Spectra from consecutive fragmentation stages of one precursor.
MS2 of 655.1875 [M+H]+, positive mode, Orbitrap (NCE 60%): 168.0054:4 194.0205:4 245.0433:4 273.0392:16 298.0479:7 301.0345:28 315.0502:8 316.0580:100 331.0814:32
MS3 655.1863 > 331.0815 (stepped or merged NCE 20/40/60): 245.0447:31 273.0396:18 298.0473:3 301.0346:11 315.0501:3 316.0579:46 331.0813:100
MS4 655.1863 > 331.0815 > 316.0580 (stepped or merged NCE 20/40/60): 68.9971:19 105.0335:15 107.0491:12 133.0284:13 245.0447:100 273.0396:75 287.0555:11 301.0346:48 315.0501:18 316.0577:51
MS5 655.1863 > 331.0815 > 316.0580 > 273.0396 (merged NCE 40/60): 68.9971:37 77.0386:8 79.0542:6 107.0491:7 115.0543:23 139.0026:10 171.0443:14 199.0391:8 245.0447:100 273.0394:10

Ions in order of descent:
C29H35O17+ -(C12H20O10)-> C17H15O7+ -(CH3)-> C16H12O7+ -(C2H3O)-> C14H9O6+
Q: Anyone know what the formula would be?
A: C29H34O17
Q: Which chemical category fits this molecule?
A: Isoflavonoid O-glycosides
Q: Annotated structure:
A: Oc1c(OC)cc2occ(-c3ccc(OC4OC(COC5OC(CO)C(O)C(O)C5O)C(O)C(O)C4O)c(O)c3)c(=O)c2c1OC
